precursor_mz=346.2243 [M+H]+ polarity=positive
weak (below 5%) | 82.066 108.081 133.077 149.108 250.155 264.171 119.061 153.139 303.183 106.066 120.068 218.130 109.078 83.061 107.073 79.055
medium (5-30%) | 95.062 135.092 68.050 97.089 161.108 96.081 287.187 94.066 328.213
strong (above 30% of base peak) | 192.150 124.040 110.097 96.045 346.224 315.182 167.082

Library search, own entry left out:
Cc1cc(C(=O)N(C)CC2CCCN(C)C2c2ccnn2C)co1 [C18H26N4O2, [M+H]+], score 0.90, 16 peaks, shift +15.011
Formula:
C18H27N5O2
Assign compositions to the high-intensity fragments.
315.182 C17H23N4O2+, 192.150 C11H18N3+, 124.040 C6H6NO2+, 110.097 C7H12N+, 96.045 C5H6NO+
Losses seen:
CH5N (methylamine) to 315.182
What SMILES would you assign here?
Cc1nc(C)c(C(=O)N(C)CC2CCCN(C)C2c2ccnn2C)o1
Instrument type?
Bruker timsTOF Pro 2
Energy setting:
20/40/60 eV combined
Collision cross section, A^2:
185.9
